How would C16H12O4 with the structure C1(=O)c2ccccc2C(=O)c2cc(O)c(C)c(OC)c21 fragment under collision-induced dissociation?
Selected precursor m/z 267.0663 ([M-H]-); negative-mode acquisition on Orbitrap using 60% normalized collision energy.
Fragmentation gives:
(223.039,49), (224.047,100)
